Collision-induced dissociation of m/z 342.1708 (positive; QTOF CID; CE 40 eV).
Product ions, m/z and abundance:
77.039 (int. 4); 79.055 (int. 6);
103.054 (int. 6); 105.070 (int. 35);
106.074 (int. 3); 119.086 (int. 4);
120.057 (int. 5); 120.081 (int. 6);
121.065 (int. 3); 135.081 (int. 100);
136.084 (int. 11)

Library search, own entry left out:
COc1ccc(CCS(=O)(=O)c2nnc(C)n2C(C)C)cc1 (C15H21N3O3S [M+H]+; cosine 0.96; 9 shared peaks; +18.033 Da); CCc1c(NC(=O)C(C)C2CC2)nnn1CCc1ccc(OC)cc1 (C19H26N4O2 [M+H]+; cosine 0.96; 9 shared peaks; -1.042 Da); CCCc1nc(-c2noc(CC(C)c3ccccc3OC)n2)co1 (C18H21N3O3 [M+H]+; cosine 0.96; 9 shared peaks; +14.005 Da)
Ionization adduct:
[M+H]+
Exact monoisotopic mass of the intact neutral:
341.1627
What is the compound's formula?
C20H23NO4
For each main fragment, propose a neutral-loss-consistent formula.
135.081 C9H11O+, 120.081 C8H10N+, 105.070 C8H9+
Key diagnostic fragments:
77.039 = phenyl
What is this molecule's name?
3-{[1-(2-methoxyphenyl)ethyl]carbamoyl}-2-methyl-2-phenylpropanoic acid
Compound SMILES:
COc1ccccc1C(C)NC(=O)CC(C)(C(=O)O)c1ccccc1
